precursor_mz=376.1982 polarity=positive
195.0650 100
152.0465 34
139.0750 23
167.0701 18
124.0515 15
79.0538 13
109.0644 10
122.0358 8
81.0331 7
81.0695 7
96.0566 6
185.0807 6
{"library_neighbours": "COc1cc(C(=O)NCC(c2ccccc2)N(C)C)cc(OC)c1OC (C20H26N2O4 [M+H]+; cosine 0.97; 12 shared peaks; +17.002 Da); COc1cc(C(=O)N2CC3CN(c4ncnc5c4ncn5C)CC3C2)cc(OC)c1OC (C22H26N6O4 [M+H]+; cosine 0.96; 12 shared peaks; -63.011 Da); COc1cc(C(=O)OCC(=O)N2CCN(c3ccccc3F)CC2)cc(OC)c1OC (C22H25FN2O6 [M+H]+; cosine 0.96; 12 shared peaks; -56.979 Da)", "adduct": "[M+H]+", "neutral_mass": "375.1907", "formula": "C18H25N5O4", "fragments": "195.0650 C10H11O4+; 167.0701 C9H11O3+; 139.0750 C8H11O2+", "rdbe": "9", "smiles": "COc1cc(C(=O)NCc2nnnn2C2CCCCC2)cc(OC)c1OC", "instrument": "Orbitrap ID-X", "collision_energy": "NCE 60"}
